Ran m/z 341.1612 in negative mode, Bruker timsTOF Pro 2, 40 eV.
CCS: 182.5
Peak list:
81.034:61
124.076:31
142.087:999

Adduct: [M-H]-
Neutral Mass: 342.1692
Precursor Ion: C18H21N4O3-
Fragments: 142.087 C7H12NO2-; 124.076 C7H10NO-; 81.034 C5H5O-
Formula: C18H22N4O3
Rdbe: 10
Groups: carboxylic acid; urea; benzene ring; pyrazole
Smiles: c1ccccc1Cn1cc(NC(=O)NC2CCC(C(=O)O)CC2)cn1
